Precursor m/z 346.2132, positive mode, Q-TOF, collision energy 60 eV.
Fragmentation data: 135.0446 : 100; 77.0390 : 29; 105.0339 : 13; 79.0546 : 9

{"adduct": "[M+H]+", "formula": "C19H27N3O3", "smiles": "C1CN(Cc2ccc3c(c2)OCO3)CCN1CC(=O)NC(C)C1CC1"}
